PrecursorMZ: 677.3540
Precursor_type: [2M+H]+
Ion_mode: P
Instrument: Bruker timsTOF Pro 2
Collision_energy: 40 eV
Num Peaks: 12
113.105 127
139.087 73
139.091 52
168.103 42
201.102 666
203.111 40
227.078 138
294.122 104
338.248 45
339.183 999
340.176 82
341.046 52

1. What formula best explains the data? C19H22N4O2
2. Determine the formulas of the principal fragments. 339.183 C19H23N4O2+; 294.122 C17H16N3O2+; 201.102 C12H13N2O+
3. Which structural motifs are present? tertiary amine; urea; benzene ring; pyridine; alkyne
4. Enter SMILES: c1(NC(=O)NCC#CCN(C)C)cccn(Cc2ccccc2)c1=O
